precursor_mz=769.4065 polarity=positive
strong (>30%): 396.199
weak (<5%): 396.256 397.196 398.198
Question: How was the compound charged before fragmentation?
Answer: [2M+Na]+
Question: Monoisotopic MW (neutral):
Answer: 373.2089
Question: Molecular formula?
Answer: C17H26F3N5O
Question: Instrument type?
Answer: Bruker timsTOF Pro 2
Question: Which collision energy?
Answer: 20 eV
Question: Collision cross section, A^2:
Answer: 282.0
